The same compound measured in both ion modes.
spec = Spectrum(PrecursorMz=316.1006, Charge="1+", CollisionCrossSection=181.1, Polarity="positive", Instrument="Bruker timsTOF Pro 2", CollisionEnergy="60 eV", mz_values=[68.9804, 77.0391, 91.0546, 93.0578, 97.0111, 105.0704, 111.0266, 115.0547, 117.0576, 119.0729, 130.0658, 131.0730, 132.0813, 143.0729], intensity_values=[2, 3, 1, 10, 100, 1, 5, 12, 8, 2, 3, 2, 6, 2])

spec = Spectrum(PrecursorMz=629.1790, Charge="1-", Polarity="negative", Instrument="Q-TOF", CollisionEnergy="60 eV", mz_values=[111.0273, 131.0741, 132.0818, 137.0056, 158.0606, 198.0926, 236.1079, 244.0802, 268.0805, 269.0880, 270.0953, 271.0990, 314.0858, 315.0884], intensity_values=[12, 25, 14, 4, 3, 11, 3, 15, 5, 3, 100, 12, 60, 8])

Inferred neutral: 315.0933 from 316.1006 as [M+H]+; 315.0931 from 629.1790 as [2M-H]-
formula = C17H17NO3S
fragments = from the [M+H]+ precursor, 132.0813 C9H10N+; 117.0576 C8H7N+; 115.0547 C9H7+; 97.0111 C5H5S+; 93.0578 C6H7N+
name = rac-(1R,2R)-2-{4-[3-(thiophen-2-yl)propanamido]phenyl}cyclopropane-1-carboxylic acid
smiles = O=C(CCc1cccs1)Nc1ccc(C2CC2C(=O)O)cc1
